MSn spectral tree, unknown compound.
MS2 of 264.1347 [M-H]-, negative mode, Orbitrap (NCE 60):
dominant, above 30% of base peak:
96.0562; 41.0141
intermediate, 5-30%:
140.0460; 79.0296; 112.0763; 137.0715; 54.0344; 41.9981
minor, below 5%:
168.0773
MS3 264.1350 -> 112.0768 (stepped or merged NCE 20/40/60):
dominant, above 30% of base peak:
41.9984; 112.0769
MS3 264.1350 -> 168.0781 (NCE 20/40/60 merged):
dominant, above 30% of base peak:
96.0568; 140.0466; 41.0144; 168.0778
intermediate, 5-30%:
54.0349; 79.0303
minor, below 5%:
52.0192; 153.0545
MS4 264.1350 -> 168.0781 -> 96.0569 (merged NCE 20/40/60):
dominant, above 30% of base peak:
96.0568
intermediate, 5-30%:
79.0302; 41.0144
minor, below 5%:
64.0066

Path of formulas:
C13H18N3O3- -(C7H8N2O2)-> C6H10NO-
C13H18N3O3- -(C6H8O)-> C7H10N3O2- -(C3H4O2)-> C4H6N3-
Question: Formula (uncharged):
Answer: C13H19N3O3
Question: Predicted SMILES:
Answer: CCOC(=O)c1[nH]nc(NC(=O)C(C)C2CC2)c1C
